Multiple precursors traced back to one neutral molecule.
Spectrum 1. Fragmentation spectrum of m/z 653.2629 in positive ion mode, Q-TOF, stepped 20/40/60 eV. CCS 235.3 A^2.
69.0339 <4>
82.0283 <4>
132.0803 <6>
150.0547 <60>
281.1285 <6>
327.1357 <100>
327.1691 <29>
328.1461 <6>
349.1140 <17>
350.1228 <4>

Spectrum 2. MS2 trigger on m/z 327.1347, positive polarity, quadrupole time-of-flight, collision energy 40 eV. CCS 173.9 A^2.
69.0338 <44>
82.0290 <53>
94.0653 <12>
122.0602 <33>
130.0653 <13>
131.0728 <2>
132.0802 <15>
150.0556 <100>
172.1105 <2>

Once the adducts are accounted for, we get 326.1278 from 653.2629 as [2M+H]+, 326.1274 from 327.1347 as [M+H]+.
Question: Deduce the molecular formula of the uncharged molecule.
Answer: C18H18N2O4
Question: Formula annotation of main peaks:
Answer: from the [M+H]+ precursor, 150.0556 C8H8NO2+; 132.0802 C9H10N+; 130.0653 C9H8N+; 122.0602 C7H8NO+; 82.0290 C4H4NO+
Question: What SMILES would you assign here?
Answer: c1(C(=O)N2Cc3ccccc3C(C(=O)O)C2)c(C)noc1C1CC1
